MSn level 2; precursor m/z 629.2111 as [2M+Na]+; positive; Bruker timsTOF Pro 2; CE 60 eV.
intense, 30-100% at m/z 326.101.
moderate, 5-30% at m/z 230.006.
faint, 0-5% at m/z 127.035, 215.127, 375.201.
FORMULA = C14H19F2NO2S
PRECURSOR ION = C28H38F4N2NaO4S2+
SMILES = C1CC1(CNS(=O)(=O)Cc1c(F)cccc1F)C(C)C
